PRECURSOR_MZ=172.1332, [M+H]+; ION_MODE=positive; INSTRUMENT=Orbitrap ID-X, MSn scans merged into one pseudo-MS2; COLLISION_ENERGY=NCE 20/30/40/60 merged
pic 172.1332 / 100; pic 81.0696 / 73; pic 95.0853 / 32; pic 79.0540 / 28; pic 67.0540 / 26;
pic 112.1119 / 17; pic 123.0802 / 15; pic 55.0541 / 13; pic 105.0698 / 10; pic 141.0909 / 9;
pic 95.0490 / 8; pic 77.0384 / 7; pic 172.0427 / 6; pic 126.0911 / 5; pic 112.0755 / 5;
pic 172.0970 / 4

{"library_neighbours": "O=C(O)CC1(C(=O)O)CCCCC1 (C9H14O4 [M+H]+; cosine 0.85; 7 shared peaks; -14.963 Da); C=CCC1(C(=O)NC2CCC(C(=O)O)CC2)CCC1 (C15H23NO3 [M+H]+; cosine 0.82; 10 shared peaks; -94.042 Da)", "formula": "C9H17NO2", "rdbe": "2", "groups": "carboxylic acid; secondary amine", "smiles": "CNC1(CC(=O)O)CCCCC1"}
